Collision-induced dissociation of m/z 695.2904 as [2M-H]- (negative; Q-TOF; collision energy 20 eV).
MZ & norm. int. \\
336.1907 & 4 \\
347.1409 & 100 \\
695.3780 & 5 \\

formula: C18H21FN2O4
rdbe: 9
